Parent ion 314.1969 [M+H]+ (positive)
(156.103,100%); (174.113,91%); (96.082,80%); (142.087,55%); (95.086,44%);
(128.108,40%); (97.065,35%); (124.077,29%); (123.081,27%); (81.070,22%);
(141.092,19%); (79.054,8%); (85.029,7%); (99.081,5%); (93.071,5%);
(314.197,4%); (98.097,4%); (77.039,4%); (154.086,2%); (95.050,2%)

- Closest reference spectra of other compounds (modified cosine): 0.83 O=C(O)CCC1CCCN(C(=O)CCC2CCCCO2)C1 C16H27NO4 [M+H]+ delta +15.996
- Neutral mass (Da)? 313.1889
- what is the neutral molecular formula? C16H27NO5
- Major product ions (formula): 174.113 C8H16NO3+, 156.103 C8H14NO2+, 142.087 C7H12NO2+, 96.082 C6H10N+, 95.086 C7H11+
- Which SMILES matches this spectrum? COCC1(C(=O)O)CCN(C(=O)CCC2CCCCO2)CC1
- Which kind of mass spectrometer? Bruker timsTOF Pro 2
- Which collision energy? 40 eV
- Collision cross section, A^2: 176.2
